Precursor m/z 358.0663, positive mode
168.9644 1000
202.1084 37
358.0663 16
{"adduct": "[M+H]+", "neutral_mass": "357.0589", "formula": "C16H16BrN5", "fragments": "202.1084 C10H12N5+; 168.9644 C7H6Br+", "smiles": "Cc1cc(C)n(-c2ccnc(NCc3ccc(Br)cc3)n2)n1", "instrument": "Orbitrap ID-X", "collision_energy": "45% (normalized)"}
